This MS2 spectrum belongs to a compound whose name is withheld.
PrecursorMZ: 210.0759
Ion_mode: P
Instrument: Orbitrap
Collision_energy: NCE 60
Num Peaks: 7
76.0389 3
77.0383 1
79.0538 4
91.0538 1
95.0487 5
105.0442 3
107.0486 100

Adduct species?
[M+H]+
Anyone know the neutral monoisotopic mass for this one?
209.0688
Annotated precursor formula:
C10H12NO4+
Fragment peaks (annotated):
107.0486 C7H7O+; 95.0487 C6H7O+; 79.0538 C6H7+
Peak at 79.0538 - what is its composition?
C6H7+
The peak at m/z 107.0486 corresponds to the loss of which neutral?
C3H5NO3
Are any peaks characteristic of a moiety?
107.0486 = hydroxybenzyl
What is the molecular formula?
C10H11NO4
Calc. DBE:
6
Which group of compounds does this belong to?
Organic acids and derivatives / Carboxylic acids and derivatives
Functional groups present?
carboxylic acid; amide; phenol; benzene ring
What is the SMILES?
c1cc(O)ccc1CC(=O)NCC(=O)O
Known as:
4-Hydroxyphenylacetylglycine
